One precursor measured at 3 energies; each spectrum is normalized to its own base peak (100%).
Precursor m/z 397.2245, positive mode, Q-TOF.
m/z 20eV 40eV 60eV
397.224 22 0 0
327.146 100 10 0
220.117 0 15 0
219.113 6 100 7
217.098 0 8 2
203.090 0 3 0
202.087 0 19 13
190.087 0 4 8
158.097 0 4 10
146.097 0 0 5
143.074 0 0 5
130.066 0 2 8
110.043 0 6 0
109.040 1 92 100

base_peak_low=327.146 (C17H19N4O3+); base_peak_high=109.040 (C5H5N2O+)
Precursor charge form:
[M+H]+
Fragment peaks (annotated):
327.146 C17H19N4O3+, 219.113 C12H15N2O2+, 202.087 C12H12NO2+, 158.097 C11H12N+, 109.040 C5H5N2O+
What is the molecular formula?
C22H28N4O3
SMILES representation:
CCC(CC)n1nc(C)cc1C(=O)N1CCc2c(cccc2N2CCOC2=O)C1
